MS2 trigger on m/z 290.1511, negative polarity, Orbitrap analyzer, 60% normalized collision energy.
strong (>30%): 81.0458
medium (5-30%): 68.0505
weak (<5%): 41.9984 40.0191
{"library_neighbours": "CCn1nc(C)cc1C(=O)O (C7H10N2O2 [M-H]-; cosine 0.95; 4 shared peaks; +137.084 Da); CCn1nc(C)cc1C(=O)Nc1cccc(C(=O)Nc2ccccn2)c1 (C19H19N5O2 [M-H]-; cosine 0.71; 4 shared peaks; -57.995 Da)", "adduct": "[M-H]-", "candidate_formulas": "C15H21N3O3 (+0.3 ppm), C10H22ClN7O (+3.2 ppm), C12H22FN3O4 (-3.6 ppm), C9H22N7O2P (+3.8 ppm), C10H21F4N3O2 (+4.8 ppm); 7 CHNOPSFCl formulas within 5 ppm", "formula": "C15H21N3O3", "groups": "carboxylic acid, amide, piperidine, pyrazole", "smiles": "CCn1nc(C)cc1C(=O)N1CCC2(CC1)CC2C(=O)O"}
